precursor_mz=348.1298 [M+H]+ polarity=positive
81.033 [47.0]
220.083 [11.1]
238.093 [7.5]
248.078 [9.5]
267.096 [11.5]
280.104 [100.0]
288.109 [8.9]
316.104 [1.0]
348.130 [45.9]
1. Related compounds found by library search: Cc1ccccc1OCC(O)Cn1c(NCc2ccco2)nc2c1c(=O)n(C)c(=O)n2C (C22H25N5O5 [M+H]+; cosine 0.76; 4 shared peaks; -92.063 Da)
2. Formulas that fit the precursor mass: C11H21F3N3O4P (+1.0 ppm), C15H17N5O5 (-1.3 ppm), C10H26ClN5O2S2 (+2.5 ppm), C12H23F2NO6S (+3.2 ppm); 32 CHNOPSFCl formulas within 5 ppm
3. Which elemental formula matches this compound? C15H17N5O5
4. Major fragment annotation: 288.109 C13H14N5O3+; 280.104 C11H14N5O4+; 248.078 C10H10N5O3+; 220.083 C9H10N5O2+; 81.033 C5H5O+
5. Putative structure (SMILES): COC(=O)Cn1c(NCc2ccco2)nc2c1c(=O)n(C)c(=O)n2C
6. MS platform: Orbitrap ID-X
7. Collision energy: NCE 20%
